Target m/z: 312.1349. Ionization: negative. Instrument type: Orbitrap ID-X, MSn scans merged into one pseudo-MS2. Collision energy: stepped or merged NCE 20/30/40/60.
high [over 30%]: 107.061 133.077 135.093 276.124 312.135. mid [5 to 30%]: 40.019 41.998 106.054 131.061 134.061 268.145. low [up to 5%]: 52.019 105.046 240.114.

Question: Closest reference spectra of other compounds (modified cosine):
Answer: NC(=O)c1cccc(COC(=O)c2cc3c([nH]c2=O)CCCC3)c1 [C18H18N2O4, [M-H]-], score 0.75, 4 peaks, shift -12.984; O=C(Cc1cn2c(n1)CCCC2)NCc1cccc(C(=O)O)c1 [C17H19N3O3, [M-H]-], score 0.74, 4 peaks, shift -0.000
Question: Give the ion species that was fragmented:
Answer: [M-H]-
Question: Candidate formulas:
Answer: C15H21F2N3S (-0.8 ppm), C13H23F3NO2P (+1.0 ppm), C17H19N3O3 (-1.5 ppm), C11H20N7O2P (+1.8 ppm), C12H28ClN3S2 (+2.7 ppm); 18 CHNOPSFCl formulas within 5 ppm
Question: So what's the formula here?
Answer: C17H19N3O3
Question: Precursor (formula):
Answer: C17H18N3O3-
Question: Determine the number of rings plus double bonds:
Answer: 10
Question: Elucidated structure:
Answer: C(NC(=O)Cc1cn2c(n1)CCCC2)c1ccc(C(=O)O)cc1
